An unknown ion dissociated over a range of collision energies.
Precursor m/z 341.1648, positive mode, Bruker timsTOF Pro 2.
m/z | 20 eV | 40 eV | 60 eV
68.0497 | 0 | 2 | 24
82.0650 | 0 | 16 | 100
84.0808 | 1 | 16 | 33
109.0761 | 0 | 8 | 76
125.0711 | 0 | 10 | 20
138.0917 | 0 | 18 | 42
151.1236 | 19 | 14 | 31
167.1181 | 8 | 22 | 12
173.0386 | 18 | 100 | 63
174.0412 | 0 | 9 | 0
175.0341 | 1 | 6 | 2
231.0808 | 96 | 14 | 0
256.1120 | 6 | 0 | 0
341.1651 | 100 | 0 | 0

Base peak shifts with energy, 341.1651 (C15H25N4O3S+) first, then 82.0650 (C5H8N+) at the top of the ramp.
Adduct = [M+H]+
Fragments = 231.0808 C9H15N2O3S+; 167.1181 C9H15N2O+; 151.1236 C9H15N2+; 138.0917 C8H12NO+; 125.0711 C6H9N2O+; 109.0761 C6H9N2+; 84.0808 C5H10N+; 82.0650 C5H8N+
Formula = C15H24N4O3S
Smiles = Cc1nn(C)c(C)c1S(=O)(=O)N1CCCC(N2CCCC2=O)C1
Name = 1-{1-[(1,3,5-trimethyl-1H-pyrazol-4-yl)sulfonyl]piperidin-3-yl}pyrrolidin-2-one
